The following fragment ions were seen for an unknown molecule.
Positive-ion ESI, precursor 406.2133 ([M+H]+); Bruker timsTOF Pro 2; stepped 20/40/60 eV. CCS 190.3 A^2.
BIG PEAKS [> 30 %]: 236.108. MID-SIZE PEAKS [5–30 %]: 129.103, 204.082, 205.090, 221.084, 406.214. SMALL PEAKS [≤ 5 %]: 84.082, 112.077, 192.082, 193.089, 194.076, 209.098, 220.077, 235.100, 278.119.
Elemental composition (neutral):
C24H27N3O3
Identify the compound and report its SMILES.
c1cccc2c(CCC(=O)N3CCCC(C(N)=O)C3)c(-c3ccc(OC)cc3)[nH]c12
So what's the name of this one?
1-{3-[2-(4-methoxyphenyl)-1H-indol-3-yl]propanoyl}piperidine-3-carboxamide
